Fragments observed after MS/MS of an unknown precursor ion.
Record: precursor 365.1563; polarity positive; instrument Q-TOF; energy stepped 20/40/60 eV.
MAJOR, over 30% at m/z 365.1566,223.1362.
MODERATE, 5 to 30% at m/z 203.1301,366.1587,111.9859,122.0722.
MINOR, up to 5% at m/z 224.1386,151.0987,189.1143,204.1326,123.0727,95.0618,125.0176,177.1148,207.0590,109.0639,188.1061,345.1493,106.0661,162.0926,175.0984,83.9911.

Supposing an [M+H]+ ion, M works out to 365.1563 - 1.0073 = 364.1490 Da.
How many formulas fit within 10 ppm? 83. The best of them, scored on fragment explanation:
C13H22F2N6O2S -0.8 ppm, 88%
C10H20F4N6O4 +2.2 ppm, 88%
C16H21FN6OS +2.4 ppm, 88%
C14H23F2N4O3P +4.0 ppm, 88%
Spectrum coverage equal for C16H21FN6OS and C10H20F4N6O4. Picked C16H21FN6OS, +2.4 ppm, RDBE 9.
What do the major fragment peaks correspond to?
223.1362 C11H16FN4+, loss of C5H6N2OS
111.9859 C4H2NOS+, loss of C12H20FN5
The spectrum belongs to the C16H21FN6OS compound c1nc(C(=O)N(C)CC2CC(F)CN2c2ccnc(N(C)C)n2)cs1.
